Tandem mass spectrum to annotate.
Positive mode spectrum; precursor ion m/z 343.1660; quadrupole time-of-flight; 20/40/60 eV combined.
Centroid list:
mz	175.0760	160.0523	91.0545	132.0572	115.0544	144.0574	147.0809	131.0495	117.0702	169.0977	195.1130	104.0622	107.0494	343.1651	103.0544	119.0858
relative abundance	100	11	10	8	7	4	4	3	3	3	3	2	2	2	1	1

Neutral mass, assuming [M+H]+: 343.1660 - 1.0073 = 342.1587 Da.
Candidates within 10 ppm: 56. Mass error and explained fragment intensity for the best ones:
C12H22N8O2S +0.2 ppm, 100%
C16H23FN2O5 -1.1 ppm, 100%
C19H22N2O4 +2.2 ppm, 100%
C14H23ClN6O2 +4.7 ppm, 100%
C13H23N6O3P +5.3 ppm, 100%
Coverage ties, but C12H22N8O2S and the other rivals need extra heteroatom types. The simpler C19H22N2O4 is right (+2.2 ppm; RDBE 10).
Fragment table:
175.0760 C11H11O2+, loss of C8H12N2O2
160.0523 C10H8O2+, loss of C9H15N2O2
132.0572 C9H8O+, loss of C10H15N2O3
115.0544 C9H7+, loss of C10H16N2O4
91.0545 C7H7+, loss of C12H16N2O4
Compound: COc1cccc2cc(C(C)NC(=O)C3CC(=O)N(C4CC4)C3)oc12; Formula: C19H22N2O4
